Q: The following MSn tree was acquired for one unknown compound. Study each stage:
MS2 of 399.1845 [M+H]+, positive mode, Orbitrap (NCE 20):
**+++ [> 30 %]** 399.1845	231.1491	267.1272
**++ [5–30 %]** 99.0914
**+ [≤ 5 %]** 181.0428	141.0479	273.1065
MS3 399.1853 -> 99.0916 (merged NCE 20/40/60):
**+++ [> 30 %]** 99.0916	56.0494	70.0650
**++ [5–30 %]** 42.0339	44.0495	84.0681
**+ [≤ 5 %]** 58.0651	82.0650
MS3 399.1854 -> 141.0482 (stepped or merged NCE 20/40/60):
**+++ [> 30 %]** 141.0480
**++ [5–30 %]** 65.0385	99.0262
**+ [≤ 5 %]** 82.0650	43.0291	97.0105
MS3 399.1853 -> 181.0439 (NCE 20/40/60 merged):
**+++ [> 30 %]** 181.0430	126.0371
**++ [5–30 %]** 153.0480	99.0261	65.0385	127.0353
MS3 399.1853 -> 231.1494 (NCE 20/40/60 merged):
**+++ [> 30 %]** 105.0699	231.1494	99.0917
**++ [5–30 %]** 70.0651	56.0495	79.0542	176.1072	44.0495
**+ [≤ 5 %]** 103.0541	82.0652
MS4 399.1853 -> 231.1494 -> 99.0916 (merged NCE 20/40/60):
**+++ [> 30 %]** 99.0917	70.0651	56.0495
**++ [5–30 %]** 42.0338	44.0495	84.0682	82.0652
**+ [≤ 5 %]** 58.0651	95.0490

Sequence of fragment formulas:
C21H27N4O2S+ -(C16H16N2O2S)-> C5H11N2+
C21H27N4O2S+ -(C15H18N2O2)-> C6H9N2S+
C21H27N4O2S+ -(C13H18N2O)-> C8H9N2OS+
C21H27N4O2S+ -(C7H8N2OS)-> C14H19N2O+ -(C9H8O)-> C5H11N2+
formula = C21H26N4O2S
smiles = Cc1ccc(CC(=O)N2CCN(CC(=O)Nc3nc4c(s3)CCC4)CC2)cc1
